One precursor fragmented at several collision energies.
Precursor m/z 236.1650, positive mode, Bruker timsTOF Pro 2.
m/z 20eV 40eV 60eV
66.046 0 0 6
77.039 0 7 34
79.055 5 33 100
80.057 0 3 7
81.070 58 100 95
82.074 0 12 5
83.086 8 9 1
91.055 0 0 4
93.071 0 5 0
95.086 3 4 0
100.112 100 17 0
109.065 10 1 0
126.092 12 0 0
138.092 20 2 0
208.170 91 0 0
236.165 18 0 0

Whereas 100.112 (C6H14N+) is the most intense fragment under gentle conditions, 79.055 (C6H7+) prevails under harsh ones.
- State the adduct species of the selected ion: [M+H-H2O]+
- What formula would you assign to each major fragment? 208.170 C13H22NO+, 138.092 C8H12NO+, 126.092 C7H12NO+, 109.065 C7H9O+, 100.112 C6H14N+, 81.070 C6H9+, 79.055 C6H7+, 77.039 C6H5+
- Chemical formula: C14H23NO3
- Any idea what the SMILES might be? CCC(CC)(CNC(=O)C1CC=CCC1)C(=O)O
